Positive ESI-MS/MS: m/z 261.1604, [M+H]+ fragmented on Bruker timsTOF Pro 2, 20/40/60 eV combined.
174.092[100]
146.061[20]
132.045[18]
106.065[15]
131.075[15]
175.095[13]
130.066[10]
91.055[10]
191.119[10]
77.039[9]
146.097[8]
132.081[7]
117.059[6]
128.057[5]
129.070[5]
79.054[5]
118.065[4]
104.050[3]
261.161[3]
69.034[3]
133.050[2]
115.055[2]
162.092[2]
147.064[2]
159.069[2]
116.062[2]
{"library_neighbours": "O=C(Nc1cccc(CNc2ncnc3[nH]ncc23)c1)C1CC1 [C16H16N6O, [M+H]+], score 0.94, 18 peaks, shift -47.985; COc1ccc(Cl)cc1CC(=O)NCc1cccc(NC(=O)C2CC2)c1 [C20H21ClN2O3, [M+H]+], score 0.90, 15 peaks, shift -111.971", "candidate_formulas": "C8H20N8S (-0.2 ppm), C12H21FN2O3 (-1.9 ppm), C15H20N2O2 (+2.5 ppm), C13H25O3P (-3.9 ppm); 8 CHNOPSFCl formulas within 10 ppm", "formula": "C15H20N2O2", "precursor_ion": "C15H21N2O2+", "rdbe": "7", "smiles": "CC(C)C(=O)NCc1cccc(NC(=O)C2CC2)c1"}
